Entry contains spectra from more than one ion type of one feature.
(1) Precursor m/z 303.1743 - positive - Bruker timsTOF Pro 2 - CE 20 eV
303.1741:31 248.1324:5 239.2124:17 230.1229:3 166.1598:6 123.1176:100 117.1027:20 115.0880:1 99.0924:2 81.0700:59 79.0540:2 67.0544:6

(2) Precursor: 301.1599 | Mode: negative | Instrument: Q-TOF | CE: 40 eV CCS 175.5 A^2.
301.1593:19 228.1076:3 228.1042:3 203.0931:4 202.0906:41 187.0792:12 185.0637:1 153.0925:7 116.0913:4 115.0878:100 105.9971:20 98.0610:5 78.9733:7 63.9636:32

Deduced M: 302.1670 from 303.1743 as [M+H]+; 302.1672 from 301.1599 as [M-H]-.
Assigned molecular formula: C14H26N2O3S
Which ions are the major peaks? from the [M-H]- precursor, 202.0906 C9H16NO2S-; 187.0792 C9H15O2S-; 115.0878 C5H11N2O-; 105.9971 C2H4NO2S-; 63.9636 O2S-
2D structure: CCNC(=O)C(C)NS(=O)(=O)CC12CCC(CC1)CC2
